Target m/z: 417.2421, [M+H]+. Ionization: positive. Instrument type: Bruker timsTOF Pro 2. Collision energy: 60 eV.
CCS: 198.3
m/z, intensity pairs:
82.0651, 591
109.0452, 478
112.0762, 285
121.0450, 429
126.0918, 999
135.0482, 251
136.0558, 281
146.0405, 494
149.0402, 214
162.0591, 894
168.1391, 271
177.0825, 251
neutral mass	416.2336
precursor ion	C21H30FN6O2+
fragments	146.0405 C9H5FN+; 126.0918 C7H12NO+; 82.0651 C5H8N+
diagnostic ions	109.0452 = fluorobenzyl
formula	C21H29FN6O2
rdbe	10
groups	amide, benzene ring, piperidine, aryl fluoride
smiles	Cc1nnnn1C(Cc1ccc(F)cc1)C(=O)N1CCC(C(=O)N(C)C(C)C)CC1
